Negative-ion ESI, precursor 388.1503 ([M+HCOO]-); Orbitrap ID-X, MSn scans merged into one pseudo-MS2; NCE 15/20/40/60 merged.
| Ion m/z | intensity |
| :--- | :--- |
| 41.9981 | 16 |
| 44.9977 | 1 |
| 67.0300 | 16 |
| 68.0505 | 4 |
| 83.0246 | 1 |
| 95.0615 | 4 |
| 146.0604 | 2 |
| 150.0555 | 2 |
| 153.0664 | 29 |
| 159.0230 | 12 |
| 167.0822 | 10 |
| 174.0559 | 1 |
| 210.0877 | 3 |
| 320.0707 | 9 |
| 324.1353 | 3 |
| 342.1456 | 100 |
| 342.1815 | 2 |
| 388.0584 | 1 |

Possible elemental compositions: C17H24F2NO2P (+2.4 ppm), C18H21N3O4 (-3.2 ppm), C9H23FN7O4P (-3.6 ppm); 23 CHNOPSFCl formulas within 5 ppm. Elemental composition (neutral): C18H21N3O4. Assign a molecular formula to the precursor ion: C19H22N3O6-. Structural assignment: O=C(CN1C(=O)NC2(CCCC2)C1=O)NC1c2ccccc2CC1O.
